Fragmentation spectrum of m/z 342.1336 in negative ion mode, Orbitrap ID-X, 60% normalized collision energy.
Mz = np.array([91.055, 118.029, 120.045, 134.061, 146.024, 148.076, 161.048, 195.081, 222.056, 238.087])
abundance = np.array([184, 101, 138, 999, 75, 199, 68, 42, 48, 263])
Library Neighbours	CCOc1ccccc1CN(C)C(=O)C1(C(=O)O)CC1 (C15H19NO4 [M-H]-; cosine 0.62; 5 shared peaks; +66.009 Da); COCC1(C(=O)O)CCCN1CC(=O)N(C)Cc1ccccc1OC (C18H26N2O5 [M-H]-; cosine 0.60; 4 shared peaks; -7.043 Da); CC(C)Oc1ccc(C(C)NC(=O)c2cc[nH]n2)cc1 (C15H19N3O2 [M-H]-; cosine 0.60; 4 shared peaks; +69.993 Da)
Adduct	[M-H]-
Neutral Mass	343.1420
Formula	C19H21NO5
Precursor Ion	C19H20NO5-
Smiles	COc1ccc(C(CO)N(C)C(=O)c2cc(C(=O)O)ccc2C)cc1
